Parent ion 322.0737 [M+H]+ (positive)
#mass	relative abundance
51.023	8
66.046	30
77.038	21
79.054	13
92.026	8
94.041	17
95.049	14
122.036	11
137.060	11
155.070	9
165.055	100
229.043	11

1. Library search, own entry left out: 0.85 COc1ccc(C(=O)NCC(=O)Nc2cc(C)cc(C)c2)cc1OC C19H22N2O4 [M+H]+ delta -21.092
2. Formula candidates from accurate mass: C8H10ClF2N9O (-0.2 ppm), C17H12N3O2P (-0.9 ppm), C10H13ClF5N3O (-1.0 ppm), C15H15NO5S (-2.1 ppm); 33 CHNOPSFCl formulas within 5 ppm
3. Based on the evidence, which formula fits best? C15H15NO5S
4. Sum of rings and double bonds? 9
5. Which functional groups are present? ester, amide, methoxy, benzene ring, thiophene
6. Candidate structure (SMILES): O=C(Nc1ccsc1C(=O)OC)c1ccc(OC)c(OC)c1
7. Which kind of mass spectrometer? Orbitrap ID-X, MSn scans merged into one pseudo-MS2
8. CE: NCE 20/30/40/60 merged
